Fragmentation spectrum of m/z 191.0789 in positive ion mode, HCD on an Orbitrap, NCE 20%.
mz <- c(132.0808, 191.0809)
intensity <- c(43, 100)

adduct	[M+Na]+
neutral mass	168.0899
candidate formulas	C8H12N2O2 (-1.2 ppm)
formula	C8H12N2O2
